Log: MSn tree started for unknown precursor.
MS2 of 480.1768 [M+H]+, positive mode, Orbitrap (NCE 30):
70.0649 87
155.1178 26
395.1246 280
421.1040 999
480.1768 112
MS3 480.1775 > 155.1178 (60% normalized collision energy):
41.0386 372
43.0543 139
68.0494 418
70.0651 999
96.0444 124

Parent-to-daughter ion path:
C23H26ClF3N5O+ -(C15H11ClF3N3)-> C8H15N2O+
formula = C23H25ClF3N5O
smiles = CC(C)NC(=O)N1CCC(N=C2Nc3cc(F)ccc3N(CC(F)F)c3ccc(Cl)cc32)C1
name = NVS-PAK1-1
